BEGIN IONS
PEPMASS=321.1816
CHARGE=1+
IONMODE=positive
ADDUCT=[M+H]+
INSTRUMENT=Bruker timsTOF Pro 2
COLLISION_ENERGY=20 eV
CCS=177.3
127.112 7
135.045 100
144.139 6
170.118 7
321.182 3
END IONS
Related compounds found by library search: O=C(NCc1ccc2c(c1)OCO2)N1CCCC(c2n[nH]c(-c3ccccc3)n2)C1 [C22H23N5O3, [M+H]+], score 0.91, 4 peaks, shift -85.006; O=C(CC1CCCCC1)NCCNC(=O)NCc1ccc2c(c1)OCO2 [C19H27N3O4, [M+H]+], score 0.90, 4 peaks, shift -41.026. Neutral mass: 320.1736. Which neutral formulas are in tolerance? C17H24N2O4 (+2.2 ppm), C16H29ClO4 (-3.5 ppm), C11H25N6O3P (+5.5 ppm), C15H21FN6O (-5.5 ppm), C17H24F4O (-6.3 ppm); 27 CHNOPSFCl formulas within 10 ppm. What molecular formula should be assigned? C17H24N2O4. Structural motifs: urea, benzene ring. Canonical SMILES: O=C(NCCCC1CCCCO1)NCc1ccc2c(c1)OCO2.
